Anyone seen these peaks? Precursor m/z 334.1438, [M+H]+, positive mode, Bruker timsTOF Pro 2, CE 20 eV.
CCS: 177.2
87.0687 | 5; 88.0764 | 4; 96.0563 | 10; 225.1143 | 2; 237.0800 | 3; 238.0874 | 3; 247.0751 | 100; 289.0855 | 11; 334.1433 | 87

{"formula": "C16H20ClN5O", "rdbe": "9", "smiles": "CN(C)C(=O)CC1CN(Cc2cnn(C)n2)c2ccc(Cl)cc21"}
